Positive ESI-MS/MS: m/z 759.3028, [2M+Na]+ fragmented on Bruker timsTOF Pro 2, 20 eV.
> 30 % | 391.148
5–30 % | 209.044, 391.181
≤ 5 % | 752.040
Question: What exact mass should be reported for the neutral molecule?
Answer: 368.1572
Question: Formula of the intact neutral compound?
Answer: C16H19F3N6O
Question: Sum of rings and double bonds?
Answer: 9
